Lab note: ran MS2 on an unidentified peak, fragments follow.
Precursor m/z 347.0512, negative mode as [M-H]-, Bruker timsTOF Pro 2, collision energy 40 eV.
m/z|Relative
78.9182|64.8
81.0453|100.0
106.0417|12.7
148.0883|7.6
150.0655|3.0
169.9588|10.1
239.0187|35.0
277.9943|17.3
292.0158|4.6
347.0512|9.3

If [M-H]- is correct, the neutral compound is 347.0512 + 1.0073 = 348.0585 Da.
Elemental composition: C15H17BrN4O, -0.3 ppm, RDBE 9.
Which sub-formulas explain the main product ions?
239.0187 C10H12BrN2-, loss of C5H4N2O
150.0655 C7H8N3O-, loss of C8H8BrN
148.0883 C8H10N3-, loss of C7H6BrNO
106.0417 C5H4N3-, loss of C10H12BrNO
81.0453 C4H5N2-, loss of C11H11BrN2O
78.9182 Br-, loss of C15H16N4O; bromide
It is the C15H17BrN4O compound drawn as Cc1nc(C(=O)N2CCN(c3cccc(Br)c3)CC2)c[nH]1.
